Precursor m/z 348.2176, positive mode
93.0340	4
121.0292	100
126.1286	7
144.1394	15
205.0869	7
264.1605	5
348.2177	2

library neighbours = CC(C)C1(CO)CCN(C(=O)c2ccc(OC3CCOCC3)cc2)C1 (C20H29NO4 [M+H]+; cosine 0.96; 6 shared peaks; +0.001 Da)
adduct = [M+H]+
formula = C20H29NO4
groups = amide; alcohol; benzene ring; pyrrolidine
smiles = CCCC1(CO)CCN(C(=O)c2ccc(OC3CCOCC3)cc2)C1
instrument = Bruker timsTOF Pro 2
collision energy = 40 eV
ccs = 194.6
